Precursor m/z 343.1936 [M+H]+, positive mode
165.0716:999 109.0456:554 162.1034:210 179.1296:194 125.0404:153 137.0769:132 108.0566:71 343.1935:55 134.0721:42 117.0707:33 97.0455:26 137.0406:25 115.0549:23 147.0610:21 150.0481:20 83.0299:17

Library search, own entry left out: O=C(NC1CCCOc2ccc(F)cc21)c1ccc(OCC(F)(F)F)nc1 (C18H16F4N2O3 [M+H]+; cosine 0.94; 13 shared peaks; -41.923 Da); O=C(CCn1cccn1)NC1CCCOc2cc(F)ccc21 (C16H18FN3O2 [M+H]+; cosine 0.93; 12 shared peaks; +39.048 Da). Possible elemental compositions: C19H23FN4O (+2.1 ppm), C17H28FN2O2P (-2.7 ppm), C22H22N4 (+5.5 ppm); 42 CHNOPSFCl formulas within 10 ppm. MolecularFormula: C19H23FN4O. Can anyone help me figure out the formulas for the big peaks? 179.1296 C9H15N4+; 165.0716 C10H10FO+; 137.0769 C9H10F+; 125.0404 C7H6FO+; 109.0456 C7H6F+. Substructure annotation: secondary amine, benzene ring, piperidine, pyrimidine, aryl fluoride. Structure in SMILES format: c1c(F)ccc2c1C(NC1CCN(c3ncccn3)CC1)CCCO2. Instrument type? Bruker timsTOF Pro 2. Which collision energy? stepped 20/40/60 eV. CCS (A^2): 179.1.
